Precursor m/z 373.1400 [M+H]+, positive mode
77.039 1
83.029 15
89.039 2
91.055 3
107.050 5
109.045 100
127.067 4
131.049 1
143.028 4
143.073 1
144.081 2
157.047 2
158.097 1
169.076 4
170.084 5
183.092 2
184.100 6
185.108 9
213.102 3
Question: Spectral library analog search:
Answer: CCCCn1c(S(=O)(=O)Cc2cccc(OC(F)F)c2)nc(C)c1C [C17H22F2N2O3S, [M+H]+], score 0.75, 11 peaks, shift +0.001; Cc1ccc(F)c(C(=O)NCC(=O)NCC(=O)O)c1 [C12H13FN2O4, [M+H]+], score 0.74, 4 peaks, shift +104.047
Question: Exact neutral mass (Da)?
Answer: 372.1319
Question: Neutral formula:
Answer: C17H22F2N2O3S
Question: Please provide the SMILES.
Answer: C(c1ccccc1OC(F)F)S(=O)(=O)c1nc(C)c(C)n1CCCC
Question: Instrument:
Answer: Bruker timsTOF Pro 2
Question: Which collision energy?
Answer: 60 eV
Question: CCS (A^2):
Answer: 174.8
